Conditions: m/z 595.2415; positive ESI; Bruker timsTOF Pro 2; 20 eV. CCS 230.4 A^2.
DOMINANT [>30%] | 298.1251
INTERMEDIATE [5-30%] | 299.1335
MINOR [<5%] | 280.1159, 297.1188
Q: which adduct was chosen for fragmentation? [2M+H]+
Which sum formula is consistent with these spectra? C15H17F2NO3
Identify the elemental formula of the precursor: C30H35F4N2O6+
